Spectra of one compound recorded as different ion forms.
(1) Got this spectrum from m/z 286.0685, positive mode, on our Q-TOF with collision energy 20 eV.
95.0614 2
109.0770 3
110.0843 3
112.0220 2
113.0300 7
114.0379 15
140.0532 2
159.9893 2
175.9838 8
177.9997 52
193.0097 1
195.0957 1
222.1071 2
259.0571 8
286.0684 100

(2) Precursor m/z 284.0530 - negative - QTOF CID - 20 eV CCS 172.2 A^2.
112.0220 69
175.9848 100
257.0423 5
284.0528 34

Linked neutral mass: 285.0612 from 286.0685 as [M+H]+; 285.0603 from 284.0530 as [M-H]-
Q: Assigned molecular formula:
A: C11H15N3O2S2
Q: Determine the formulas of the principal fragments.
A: from the [M-H]- precursor, 257.0423 C10H13N2O2S2-, 175.9848 C5H6NO2S2-, 112.0220 C5H6NS-
Q: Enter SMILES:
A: CCc1ncc(S(=O)(=O)NC2(C#N)CC2(C)C)s1
